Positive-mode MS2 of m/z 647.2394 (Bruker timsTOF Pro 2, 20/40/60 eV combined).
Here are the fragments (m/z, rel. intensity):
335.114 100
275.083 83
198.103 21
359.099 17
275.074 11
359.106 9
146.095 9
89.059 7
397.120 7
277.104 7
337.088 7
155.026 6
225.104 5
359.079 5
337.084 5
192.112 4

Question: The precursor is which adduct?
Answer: [2M+Na]+
Question: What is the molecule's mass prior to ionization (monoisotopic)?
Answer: 312.1256
Question: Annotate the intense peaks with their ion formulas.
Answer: 275.083 C12H16N2NaO2S+, 155.026 C6H7N2OS+
Question: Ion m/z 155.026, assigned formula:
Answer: C6H7N2OS+
Question: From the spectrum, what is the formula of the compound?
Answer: C13H20N4O3S
Question: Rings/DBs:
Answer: 6
Question: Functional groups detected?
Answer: amide, imide, urea, thioether, pyrimidine
Question: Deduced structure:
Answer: CCCc1cc(O)nc(SC(C(=O)NC(N)=O)C(C)C)n1
